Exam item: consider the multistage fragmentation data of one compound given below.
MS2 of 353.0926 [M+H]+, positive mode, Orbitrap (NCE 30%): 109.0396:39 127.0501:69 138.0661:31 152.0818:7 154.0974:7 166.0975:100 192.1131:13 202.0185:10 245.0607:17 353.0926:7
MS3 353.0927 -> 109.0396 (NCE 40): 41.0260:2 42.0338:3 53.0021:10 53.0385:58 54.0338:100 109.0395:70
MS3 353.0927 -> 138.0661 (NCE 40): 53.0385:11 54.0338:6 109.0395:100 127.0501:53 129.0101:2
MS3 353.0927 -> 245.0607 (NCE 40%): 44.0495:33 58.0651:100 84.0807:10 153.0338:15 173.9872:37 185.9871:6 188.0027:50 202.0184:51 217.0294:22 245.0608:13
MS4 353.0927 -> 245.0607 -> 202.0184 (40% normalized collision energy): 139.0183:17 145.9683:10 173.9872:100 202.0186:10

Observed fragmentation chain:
C16H19Cl2N4O+ -(C11H14Cl2N2)-> C5H5N2O+
C16H19Cl2N4O+ -(C10H11Cl2N)-> C6H8N3O+
C16H19Cl2N4O+ -(C5H4N2O)-> C11H15Cl2N2+ -(C2H5N)-> C9H10Cl2N+
Which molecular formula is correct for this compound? C16H18Cl2N4O. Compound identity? 1-(3,4-dichlorophenyl)-4-(3-methyl-1H-pyrazole-5-carbonyl)-1,4-diazepane. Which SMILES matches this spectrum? Cc1cc(C(=O)N2CCCN(c3ccc(Cl)c(Cl)c3)CC2)n[nH]1.
